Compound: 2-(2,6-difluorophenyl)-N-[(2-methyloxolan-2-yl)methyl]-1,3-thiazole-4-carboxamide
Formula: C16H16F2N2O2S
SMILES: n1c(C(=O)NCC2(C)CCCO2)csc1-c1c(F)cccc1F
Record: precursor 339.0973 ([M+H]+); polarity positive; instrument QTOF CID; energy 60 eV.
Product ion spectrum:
BIG PEAKS: [152.0312; 196.0036 [C9H4F2NS+]; 223.9988 [C10H4F2NOS+]]
MID-SIZE PEAKS: [84.9746; 164.0316; 168.9924]
SMALL PEAKS: [79.0545 [C6H7+]; 81.0706 [C6H9+]]
